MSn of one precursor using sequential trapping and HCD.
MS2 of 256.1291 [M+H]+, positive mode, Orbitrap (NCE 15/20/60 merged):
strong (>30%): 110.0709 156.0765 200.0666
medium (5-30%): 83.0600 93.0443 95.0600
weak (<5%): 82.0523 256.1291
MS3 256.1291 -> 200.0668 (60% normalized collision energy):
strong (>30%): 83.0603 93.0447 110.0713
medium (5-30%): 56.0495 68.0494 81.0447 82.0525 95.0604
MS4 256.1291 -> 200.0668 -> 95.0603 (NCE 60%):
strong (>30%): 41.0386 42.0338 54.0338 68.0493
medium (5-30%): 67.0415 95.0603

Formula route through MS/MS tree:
C11H18N3O4+ -(C4H8)-> C7H10N3O4+ -(C2H3NO4)-> C5H7N2+
1. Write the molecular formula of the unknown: C11H17N3O4
2. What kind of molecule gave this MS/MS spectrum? Organic acids and derivatives > Carboxylic acids and derivatives > Amino acids, peptides, and analogues
3. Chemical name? Boc-His-OH
4. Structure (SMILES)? CC(C)(C)OC(=O)NC(Cc1cnc[nH]1)C(=O)O
